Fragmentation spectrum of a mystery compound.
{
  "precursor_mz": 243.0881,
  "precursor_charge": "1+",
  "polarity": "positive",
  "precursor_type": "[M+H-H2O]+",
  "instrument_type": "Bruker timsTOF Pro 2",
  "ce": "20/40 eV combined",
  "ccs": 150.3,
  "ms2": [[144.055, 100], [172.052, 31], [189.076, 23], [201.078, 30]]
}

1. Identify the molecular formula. C12H12N4O3
2. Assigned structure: O=C(O)CCNC(=O)c1cc(-n2cccn2)ccn1
